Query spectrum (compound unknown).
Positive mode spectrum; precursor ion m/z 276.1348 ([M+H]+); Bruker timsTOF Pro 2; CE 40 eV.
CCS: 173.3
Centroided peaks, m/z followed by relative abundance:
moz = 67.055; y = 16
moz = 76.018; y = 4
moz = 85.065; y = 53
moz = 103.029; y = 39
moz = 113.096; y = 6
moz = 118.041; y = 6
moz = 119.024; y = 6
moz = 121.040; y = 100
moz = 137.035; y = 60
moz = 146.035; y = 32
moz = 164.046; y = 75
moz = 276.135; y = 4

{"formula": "C14H17N3O3", "smiles": "CCOC1(c2nc(-c3ccnc(O)c3)no2)CCCC1"}
